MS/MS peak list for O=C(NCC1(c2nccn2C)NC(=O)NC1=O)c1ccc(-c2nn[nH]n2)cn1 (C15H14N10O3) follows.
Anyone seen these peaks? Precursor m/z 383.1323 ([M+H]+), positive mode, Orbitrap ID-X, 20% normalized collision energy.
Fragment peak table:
83.0603 3 C4H7N2+
138.0662 3 C6H8N3O+
164.0455 12 C7H6N3O2+
175.0616 60 C8H7N4O+
181.0721 100 C7H9N4O2+
340.1156 4
355.1261 44
383.1322 9 C15H15N10O3+
